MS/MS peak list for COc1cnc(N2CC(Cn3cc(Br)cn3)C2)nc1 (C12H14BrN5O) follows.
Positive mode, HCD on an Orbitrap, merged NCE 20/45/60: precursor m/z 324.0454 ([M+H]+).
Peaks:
91.0537; 4
111.0551; 3
119.0602; 3
123.0424; 6
127.0498; 3
135.0787; 3
138.0659; 91
158.9549; 2
163.0738; 6
178.0974; 39
198.9866; 9
324.0455; 100
